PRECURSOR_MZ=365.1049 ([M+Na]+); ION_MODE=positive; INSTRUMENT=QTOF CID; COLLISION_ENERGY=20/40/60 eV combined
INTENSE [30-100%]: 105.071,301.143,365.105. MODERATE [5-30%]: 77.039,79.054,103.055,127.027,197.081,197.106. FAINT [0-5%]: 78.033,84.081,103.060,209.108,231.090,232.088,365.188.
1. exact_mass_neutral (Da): 342.1150
2. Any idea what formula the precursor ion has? C17H18N4NaO2S+
3. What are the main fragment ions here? 197.081 C9H10N4Na+, 105.071 C8H9+, 77.039 C6H5+
4. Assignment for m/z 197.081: C9H10N4Na+
5. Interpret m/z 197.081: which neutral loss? C8H8O2S
6. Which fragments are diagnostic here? 77.039 = phenyl
7. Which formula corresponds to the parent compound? C17H18N4O2S
8. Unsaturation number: 11
9. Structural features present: benzene ring; pyridine
10. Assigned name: 2-{4-ethyl-5-[(4-methylphenyl)methanesulfonyl]-4H-1,2,4-triazol-3-yl}pyridine
11. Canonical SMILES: CCn1c(-c2ccccn2)nnc1S(=O)(=O)Cc1ccc(C)cc1
